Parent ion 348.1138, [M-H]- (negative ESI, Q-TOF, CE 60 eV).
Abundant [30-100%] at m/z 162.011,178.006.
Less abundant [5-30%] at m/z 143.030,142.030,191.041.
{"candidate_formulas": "C15H16F5N3O (-0.8 ppm), C9H22Cl2FN7O2 (+4.2 ppm), C17H20ClN3O3 (+5.0 ppm), C15H19F4N3S (-7.2 ppm); 76 CHNOPSFCl formulas within 10 ppm", "formula": "C17H20ClN3O3", "smiles": "CN(CC(=O)O)CC1CN(c2ccnc3c(Cl)cccc23)CCO1"}
